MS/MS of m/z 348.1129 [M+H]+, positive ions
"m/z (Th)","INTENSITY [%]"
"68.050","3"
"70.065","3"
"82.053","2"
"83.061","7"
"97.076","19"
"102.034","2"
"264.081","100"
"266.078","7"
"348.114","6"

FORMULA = C15H17N5O3S
PRECURSOR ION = C15H18N5O3S+
FRAGMENTS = 264.081 C12H14N3O2S+; 97.076 C5H9N2+; 83.061 C4H7N2+
SMILES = n1c(CN2CCN(S(=O)(=O)c3ccc(C#N)cc3)CC2)noc1C
INSTRUMENT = Bruker timsTOF Pro 2
COLLISION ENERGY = 20/40/60 eV combined
CCS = 185.0
